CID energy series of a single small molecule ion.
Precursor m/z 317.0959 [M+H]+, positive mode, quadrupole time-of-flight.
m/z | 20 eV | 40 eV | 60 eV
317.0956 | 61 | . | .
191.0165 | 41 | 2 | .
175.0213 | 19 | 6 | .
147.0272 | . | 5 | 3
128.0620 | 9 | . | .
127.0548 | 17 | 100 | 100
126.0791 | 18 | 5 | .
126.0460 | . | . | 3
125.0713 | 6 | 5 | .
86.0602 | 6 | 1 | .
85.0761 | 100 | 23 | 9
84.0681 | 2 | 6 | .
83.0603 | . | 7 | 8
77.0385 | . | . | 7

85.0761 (C4H9N2+) rules the low-energy spectrum, and 127.0548 (C10H7+) rules the high-energy one.
FRAGMENTS	191.0165 C10H7O2S+, 175.0213 C10H7OS+, 127.0548 C10H7+, 126.0791 C6H10N2O+, 85.0761 C4H9N2+
FORMULA	C16H16N2O3S
NAME	5-[(naphthalene-2-sulfonyl)methyl]-3-propyl-1,2,4-oxadiazole
SMILES	CCCc1noc(CS(=O)(=O)c2ccc3ccccc3c2)n1
